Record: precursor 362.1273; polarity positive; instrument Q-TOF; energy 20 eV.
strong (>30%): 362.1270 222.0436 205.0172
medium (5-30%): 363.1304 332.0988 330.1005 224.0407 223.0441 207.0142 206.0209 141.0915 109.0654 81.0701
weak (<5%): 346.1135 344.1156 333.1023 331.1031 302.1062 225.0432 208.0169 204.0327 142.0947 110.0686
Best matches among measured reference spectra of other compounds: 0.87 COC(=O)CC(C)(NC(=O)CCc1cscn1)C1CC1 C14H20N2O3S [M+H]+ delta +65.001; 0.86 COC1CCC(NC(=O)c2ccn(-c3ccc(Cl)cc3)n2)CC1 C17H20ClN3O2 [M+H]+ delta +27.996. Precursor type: [M+H]+. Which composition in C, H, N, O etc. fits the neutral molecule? C18H20ClN3O3. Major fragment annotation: 344.1156 C18H19ClN3O2+; 330.1005 C17H17ClN3O2+; 222.0436 C10H9ClN3O+; 205.0172 C10H6ClN2O+; 141.0915 C8H13O2+; 109.0654 C7H9O+; 81.0701 C6H9+. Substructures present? ester, amide, methoxy, benzene ring, imidazole, aryl chloride. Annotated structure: n1(-c2cccc(Cl)c2)cnc(C(=O)NC2CCC(C(=O)OC)CC2)c1.
